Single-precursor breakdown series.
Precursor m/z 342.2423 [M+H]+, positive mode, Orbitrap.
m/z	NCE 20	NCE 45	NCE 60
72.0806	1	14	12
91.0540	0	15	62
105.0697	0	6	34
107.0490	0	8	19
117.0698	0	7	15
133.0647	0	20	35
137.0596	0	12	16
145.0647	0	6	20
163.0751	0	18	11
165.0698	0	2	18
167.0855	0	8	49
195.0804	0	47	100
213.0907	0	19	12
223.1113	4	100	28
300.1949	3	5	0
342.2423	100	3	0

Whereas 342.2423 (C22H32NO2+) is the most intense fragment under gentle conditions, 195.0804 (C14H11O+) prevails under harsh ones.
fragments: 223.1113 C16H15O+; 213.0907 C14H13O2+; 195.0804 C14H11O+; 167.0855 C13H11+; 165.0698 C13H9+; 163.0751 C10H11O2+; 145.0647 C10H9O+; 137.0596 C8H9O2+
formula: C22H31NO2
class: Benzene and substituted derivatives / Diphenylmethanes
name: Desfesoterodine
smiles: CC(C)N(CCC(c1ccccc1)c1cc(CO)ccc1O)C(C)C
